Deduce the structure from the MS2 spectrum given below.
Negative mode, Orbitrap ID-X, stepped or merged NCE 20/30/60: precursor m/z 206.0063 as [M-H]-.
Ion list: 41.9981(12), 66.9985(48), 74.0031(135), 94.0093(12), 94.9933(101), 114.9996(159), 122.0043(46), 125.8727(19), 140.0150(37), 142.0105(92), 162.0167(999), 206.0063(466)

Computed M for [M-H]-: 206.0063 + 1.0073 = 207.0136
Entry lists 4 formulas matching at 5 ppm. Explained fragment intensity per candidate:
C10H3F2NO2 +1.9 ppm, 36%
C13H5NS -3.4 ppm, 8%
C7H4F3NO3 -3.6 ppm, 99%
The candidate C7H4F3NO3 wins on explained fragment intensity; error -3.6 ppm, RDBE 5.
Fragment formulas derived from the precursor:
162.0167 C6H3F3NO-, loss of carbon dioxide (CO2)
142.0105 C6H2F2NO-, loss of CHFO2
140.0150 C6H3FNO2-, loss of CF2O
122.0043 C6HFNO-, loss of CH2F2O2
74.0031 C5N-, loss of C2H3F3O3
Proposed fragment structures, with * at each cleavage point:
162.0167 *c1cc(C(F)(F)F)c[nH]c1=O
This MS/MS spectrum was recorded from c1(C(F)(F)F)c[nH]c(=O)c(C(=O)O)c1, which has the formula C7H4F3NO3.
